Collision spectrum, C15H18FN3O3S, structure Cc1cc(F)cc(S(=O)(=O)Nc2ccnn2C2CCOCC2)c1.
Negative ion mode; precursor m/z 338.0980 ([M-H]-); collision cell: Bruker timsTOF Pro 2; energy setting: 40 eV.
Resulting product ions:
(82.041,0.04); (109.046,0.28); (120.057,0.03); (125.041,0.05); (165.091,0.09); (166.098,0.03); (173.008,1.00); (173.052,0.03); (189.070,0.12); (190.079,0.18); (252.025,0.03); (253.033,0.03); (254.040,0.16); (338.098,0.51)
Ion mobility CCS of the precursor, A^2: 175.3
